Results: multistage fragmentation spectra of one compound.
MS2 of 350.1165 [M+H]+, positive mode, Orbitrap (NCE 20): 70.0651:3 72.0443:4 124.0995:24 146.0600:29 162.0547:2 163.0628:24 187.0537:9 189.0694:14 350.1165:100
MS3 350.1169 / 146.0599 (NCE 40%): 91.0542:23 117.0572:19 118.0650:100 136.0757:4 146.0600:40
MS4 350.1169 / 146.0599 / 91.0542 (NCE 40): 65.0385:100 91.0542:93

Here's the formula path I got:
C16H20N3O4S+, minus C7H12N2O3S gives C9H8NO+, minus C2HNO gives C7H7+
1. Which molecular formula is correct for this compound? C16H19N3O4S
2. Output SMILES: CCn1nc(C)c(S(=O)(=O)N2CCc3cc(C(=O)O)ccc32)c1C
